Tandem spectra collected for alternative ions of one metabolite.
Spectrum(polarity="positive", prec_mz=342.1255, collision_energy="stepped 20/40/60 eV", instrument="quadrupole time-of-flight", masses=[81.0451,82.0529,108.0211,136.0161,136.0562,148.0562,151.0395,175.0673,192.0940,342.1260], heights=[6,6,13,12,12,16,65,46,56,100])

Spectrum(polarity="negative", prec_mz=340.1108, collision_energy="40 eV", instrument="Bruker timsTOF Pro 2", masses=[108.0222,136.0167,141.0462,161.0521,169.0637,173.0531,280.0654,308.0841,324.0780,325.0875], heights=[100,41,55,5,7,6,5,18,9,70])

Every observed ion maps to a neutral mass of 341.1182 from 342.1255 as [M+H]+, 341.1181 from 340.1108 as [M-H]-.
Question: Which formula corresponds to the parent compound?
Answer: C18H16FN3O3
Question: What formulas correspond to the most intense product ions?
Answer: from the [M-H]- precursor, 325.0875 C17H12FN3O3-; 324.0780 C17H11FN3O3-; 308.0841 C17H11FN3O2-; 173.0531 C10H6FN2-; 141.0462 C9H5N2-
Question: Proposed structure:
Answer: COc1cccc(C(=O)Nc2cnn(-c3ccccc3F)c2C)c1O
